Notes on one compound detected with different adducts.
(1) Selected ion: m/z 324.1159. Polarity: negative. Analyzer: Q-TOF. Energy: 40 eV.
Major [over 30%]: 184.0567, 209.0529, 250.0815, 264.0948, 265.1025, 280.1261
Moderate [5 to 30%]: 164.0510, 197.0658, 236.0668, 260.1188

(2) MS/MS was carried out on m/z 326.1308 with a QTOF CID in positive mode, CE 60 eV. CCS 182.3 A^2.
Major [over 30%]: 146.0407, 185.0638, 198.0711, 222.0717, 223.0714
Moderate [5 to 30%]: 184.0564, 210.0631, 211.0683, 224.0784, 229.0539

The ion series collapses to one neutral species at 325.1232 from 324.1159 as [M-H]-, 325.1235 from 326.1308 as [M+H]+.
Formula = C18H16FN3O2
Fragments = from the [M-H]- precursor, 280.1261 C17H15FN3-; 264.0948 C16H11FN3-; 260.1188 C17H14N3-; 250.0815 C15H9FN3-; 184.0567 C12H7FN-
Smiles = CCc1nn(C)cc1C=Cc1cc(C(=O)O)c2ccc(F)cc2n1
